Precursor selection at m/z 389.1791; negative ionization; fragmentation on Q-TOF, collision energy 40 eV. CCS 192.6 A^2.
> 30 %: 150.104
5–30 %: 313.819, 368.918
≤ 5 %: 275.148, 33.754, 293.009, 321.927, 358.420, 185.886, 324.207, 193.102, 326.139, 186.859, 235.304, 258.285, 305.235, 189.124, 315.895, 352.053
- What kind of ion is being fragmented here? [M-H]-
- Mass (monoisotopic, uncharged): 390.1867
- Which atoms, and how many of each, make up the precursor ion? C20H23F2N4O2-
- Candidate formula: C20H24F2N4O2
- Note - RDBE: 10
- What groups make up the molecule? amide, benzene ring, piperidine, pyrazole, aryl fluoride
- In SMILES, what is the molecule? N(C(=O)c1c(F)cccc1F)C(C(=O)N1CCC(c2ccn[nH]2)CC1)C(C)C
